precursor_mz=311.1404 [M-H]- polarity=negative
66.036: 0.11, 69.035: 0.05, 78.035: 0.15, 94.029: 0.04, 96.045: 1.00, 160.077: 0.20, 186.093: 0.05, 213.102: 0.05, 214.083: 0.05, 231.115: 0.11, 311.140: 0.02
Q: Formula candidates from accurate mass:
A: C18H20N2O3 (+0.9 ppm), C11H20N8OS (-1.3 ppm), C15H21FN2O4 (-2.8 ppm); 37 CHNOPSFCl formulas within 10 ppm
Q: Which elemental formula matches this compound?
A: C18H20N2O3
Q: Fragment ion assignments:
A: 231.115 C13H15N2O2-, 160.077 C10H10NO-, 96.045 C5H6NO-, 78.035 C5H4N-, 66.036 C4H4N-
Q: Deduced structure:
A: CC(NC(=O)c1ccc2c(c1)CCC2)C(=O)NCc1ccco1
Q: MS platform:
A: Bruker timsTOF Pro 2
Q: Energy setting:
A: 40 eV
Q: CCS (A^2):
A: 182.1
